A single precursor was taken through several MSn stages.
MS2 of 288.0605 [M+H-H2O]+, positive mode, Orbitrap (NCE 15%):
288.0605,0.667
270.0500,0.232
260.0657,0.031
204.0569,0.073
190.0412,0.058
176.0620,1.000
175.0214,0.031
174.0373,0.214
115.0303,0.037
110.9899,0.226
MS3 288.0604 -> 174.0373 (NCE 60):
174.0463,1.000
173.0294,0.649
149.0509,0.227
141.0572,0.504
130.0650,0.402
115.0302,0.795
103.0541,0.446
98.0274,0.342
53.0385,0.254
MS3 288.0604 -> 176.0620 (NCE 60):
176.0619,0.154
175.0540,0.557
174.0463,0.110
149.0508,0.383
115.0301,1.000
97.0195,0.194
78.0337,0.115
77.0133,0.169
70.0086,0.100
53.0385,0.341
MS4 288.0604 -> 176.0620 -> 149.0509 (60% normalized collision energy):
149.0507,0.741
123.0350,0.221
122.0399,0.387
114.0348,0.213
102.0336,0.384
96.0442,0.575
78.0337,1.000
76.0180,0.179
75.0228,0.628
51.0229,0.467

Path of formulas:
C14H11FN3OS+ -(C4H3FN2O)-> C10H8NS+
C14H11FN3OS+ -(C5H4OS)-> C9H7FN3+ -(CHN)-> C8H6FN2+
Question: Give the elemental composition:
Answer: C14H12FN3O2S
Question: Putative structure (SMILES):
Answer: OC(CNc1ncc(F)cn1)c1ccc(-c2cccs2)o1
